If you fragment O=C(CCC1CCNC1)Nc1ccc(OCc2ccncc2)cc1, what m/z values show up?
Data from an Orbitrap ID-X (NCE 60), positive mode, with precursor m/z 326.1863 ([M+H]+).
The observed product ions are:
<peak_list>
<Peak x="67.041" i="0.03"/>
<Peak x="80.049" i="0.04"/>
<Peak x="82.065" i="1.00"/>
<Peak x="93.057" i="0.69"/>
<Peak x="94.065" i="0.05"/>
<Peak x="109.052" i="0.07"/>
<Peak x="126.091" i="0.11"/>
</peak_list>
